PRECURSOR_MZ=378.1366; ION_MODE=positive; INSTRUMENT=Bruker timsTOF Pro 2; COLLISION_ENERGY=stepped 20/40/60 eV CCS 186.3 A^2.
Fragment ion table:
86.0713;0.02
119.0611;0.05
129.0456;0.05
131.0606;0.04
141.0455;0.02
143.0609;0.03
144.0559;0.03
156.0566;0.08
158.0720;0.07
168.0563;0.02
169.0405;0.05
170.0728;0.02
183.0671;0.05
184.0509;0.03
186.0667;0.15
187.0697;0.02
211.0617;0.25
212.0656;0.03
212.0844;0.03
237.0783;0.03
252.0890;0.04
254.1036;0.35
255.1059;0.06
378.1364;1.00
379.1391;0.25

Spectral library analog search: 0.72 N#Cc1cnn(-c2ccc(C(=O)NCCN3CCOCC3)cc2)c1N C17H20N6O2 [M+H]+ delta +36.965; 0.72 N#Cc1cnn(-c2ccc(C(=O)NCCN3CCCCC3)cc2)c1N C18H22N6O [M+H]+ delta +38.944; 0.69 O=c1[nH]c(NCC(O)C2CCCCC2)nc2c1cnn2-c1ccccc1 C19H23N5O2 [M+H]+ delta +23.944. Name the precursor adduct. [M+H]+. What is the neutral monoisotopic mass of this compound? 377.1288. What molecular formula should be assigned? C20H16FN5O2. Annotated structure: C1c2c(F)cccc2OCCN1c1nc2c(cnn2-c2ccccc2)c(=O)[nH]1. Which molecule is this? 6-(6-fluoro-2,3,4,5-tetrahydro-1,4-benzoxazepin-4-yl)-1-phenyl-1H,4H,5H-pyrazolo[3,4-d]pyrimidin-4-one.
